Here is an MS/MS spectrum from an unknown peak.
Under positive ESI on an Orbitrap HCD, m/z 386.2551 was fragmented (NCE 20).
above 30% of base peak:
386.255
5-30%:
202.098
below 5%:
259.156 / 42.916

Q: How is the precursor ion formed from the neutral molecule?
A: [M+H]+
Q: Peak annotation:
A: 202.098 C11H12N3O+
Q: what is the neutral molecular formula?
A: C21H31N5O2
Q: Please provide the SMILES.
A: COc1cccc2ncnc(N3CCN(CC4CN(C(C)C)CCO4)CC3)c12
